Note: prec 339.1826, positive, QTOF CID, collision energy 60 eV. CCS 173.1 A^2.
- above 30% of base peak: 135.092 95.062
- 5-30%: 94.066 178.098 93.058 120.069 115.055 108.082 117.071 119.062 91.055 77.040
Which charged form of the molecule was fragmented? [M+H]+. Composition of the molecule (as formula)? C19H22N4O2. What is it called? 1-[1-(1-benzofuran-2-yl)ethyl]-3-(1-methyl-4,5,6,7-tetrahydro-1H-indazol-4-yl)urea. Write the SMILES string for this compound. CC(NC(=O)NC1CCCc2c1cnn2C)c1cc2ccccc2o1.
